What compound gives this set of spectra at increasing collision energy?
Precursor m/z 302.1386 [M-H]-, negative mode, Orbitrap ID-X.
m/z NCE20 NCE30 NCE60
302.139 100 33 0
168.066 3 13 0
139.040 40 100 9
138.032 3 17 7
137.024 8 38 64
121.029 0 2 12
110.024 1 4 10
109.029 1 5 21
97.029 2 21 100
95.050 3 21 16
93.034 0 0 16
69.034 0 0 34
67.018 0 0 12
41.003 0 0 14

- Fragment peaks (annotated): 168.066 C8H10NO3-; 139.040 C7H7O3-; 138.032 C7H6O3-; 137.024 C7H5O3-; 121.029 C7H5O2-; 109.029 C6H5O2-; 95.050 C6H7O-; 93.034 C6H5O-
- What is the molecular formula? C17H21NO4
- SMILES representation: CC(Cc1ccc(O)cc1)NCC(O)c1cc(O)cc(O)c1
- Title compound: fenoterol
